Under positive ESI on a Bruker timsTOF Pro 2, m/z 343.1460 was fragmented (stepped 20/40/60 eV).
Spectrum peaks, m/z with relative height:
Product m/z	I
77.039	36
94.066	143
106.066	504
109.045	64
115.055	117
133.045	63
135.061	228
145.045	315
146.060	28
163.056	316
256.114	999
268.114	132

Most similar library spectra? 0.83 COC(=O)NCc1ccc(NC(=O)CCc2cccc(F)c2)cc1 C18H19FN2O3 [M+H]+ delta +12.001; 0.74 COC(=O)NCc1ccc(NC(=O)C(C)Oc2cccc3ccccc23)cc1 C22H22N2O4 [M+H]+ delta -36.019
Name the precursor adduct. [M+H]+
What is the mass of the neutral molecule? 342.1380
Q: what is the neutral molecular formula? C19H19FN2O3
Main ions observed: 256.114 C16H15FNO+; 163.056 C10H8FO+; 145.045 C10H6F+; 135.061 C9H8F+; 106.066 C7H8N+
For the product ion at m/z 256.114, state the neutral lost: C3H5NO2
Moieties: amide; methoxy; carbamate; benzene ring; aryl fluoride
Identify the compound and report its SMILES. COC(=O)NCc1ccc(NC(=O)C2CC2c2cccc(F)c2)cc1
